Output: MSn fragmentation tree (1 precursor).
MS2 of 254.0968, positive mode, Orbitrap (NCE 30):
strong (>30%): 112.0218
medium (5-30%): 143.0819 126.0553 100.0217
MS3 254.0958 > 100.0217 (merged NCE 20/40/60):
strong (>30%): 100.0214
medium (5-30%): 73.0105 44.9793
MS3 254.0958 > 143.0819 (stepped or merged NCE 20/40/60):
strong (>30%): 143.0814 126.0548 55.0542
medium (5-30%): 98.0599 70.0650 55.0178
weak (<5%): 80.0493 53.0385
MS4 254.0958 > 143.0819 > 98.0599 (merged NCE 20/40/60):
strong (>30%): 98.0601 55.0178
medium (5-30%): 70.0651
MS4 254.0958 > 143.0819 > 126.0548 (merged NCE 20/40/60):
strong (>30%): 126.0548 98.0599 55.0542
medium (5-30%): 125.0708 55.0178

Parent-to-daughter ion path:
C11H16N3O2S+ -(C7H10N2O2)-> C4H6NS+
C11H16N3O2S+ -(C5H5NS)-> C6H11N2O2+ -(CH3NO)-> C5H8NO+
C11H16N3O2S+ -(C5H5NS)-> C6H11N2O2+ -(H3N)-> C6H8NO2+
{"adduct": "[M+H]+", "formula": "C11H15N3O2S", "smiles": "Cc1ncsc1CNC(=O)C1CCNC(=O)C1"}
